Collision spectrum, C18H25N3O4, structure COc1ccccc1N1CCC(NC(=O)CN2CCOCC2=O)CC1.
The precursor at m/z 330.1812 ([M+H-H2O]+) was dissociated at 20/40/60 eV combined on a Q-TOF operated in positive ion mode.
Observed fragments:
abundant: 103.055 [C8H7+] / 130.124 / 158.061 [C10H8NO+] / 201.066 / 330.181 [C18H24N3O3+]
less abundant: 84.081 [C5H10N+] / 130.066 [C9H8N+] / 156.102 [C8H14NO2+]
